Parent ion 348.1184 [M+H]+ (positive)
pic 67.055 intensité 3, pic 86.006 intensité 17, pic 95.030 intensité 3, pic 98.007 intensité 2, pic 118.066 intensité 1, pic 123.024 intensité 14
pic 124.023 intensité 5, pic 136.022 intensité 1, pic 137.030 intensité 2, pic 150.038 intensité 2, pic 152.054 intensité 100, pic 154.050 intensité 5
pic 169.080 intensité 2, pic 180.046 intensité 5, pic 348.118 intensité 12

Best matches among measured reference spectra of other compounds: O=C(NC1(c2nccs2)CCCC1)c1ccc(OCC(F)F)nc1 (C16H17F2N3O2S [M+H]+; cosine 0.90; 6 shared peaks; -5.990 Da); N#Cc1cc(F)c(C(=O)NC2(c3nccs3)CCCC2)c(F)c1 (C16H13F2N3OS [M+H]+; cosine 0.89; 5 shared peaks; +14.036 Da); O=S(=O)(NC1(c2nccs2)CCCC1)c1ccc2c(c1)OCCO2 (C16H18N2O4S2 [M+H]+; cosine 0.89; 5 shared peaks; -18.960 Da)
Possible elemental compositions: C17H18FN3O2S (+2.2 ppm), C9H23ClFN7S2 (-5.1 ppm), C9H14F5N7O2 (-5.2 ppm), C16H17F4NO3 (-9.6 ppm); 80 CHNOPSFCl formulas within 10 ppm
What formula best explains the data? C17H18FN3O2S
Anyone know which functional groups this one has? amide; benzene ring; thiazole; aryl fluoride
Suggested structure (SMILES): O=C(CNC(=O)c1cccc(F)c1)NC1(c2nccs2)CCCC1
Instrument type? Bruker timsTOF Pro 2
Collision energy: 20/40/60 eV combined
Collision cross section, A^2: 178.7
